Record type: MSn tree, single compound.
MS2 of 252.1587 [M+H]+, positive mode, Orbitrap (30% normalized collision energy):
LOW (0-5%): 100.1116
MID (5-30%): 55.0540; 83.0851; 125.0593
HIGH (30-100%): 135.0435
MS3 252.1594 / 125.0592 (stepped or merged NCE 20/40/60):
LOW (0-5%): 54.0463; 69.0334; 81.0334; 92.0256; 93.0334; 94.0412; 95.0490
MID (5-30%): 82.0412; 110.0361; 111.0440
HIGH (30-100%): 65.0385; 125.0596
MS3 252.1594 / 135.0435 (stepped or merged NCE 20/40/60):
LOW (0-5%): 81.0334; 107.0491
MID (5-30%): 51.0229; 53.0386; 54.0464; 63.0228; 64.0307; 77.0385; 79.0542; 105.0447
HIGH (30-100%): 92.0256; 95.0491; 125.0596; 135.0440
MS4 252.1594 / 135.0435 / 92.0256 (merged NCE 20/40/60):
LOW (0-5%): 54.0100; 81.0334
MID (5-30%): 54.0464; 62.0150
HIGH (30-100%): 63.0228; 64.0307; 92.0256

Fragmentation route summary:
C14H22NO3+, minus C7H13NO gives C7H9O2+
C14H22NO3+, minus C6H15NO gives C8H7O2+, minus C2H3O gives C6H4O+
1. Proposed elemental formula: C14H21NO3
2. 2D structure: COc1cccc(C(=O)NC(CO)CC(C)C)c1
